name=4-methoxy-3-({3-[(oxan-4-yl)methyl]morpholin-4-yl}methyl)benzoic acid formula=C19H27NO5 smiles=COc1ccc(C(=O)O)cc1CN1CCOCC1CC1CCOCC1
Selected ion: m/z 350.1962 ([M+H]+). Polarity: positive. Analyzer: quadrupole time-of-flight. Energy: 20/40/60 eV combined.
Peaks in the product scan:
77.039 135 C6H5+
79.055 65 C6H7+
89.039 26 C7H5+
91.055 52 C7H7+
93.070 33 C7H9+
107.049 384 C7H7O+
135.044 515 C8H7O2+
163.050 42
165.055 999 C9H9O3+
184.133 22 C10H18NO2+
350.196 635 C19H28NO5+
Collision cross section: 185.3
